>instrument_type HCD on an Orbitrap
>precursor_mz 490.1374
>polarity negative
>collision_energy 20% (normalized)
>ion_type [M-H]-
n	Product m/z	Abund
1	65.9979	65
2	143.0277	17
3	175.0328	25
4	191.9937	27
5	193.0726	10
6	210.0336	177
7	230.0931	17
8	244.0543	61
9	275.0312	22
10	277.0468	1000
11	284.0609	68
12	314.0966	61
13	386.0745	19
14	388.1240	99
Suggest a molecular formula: C25H25N5O2S2. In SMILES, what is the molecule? c1(=O)cc(N)n(CCc2ccccc2)c(SC(CC)C(=O)Nc2nc(-c3ccccc3)cs2)n1.
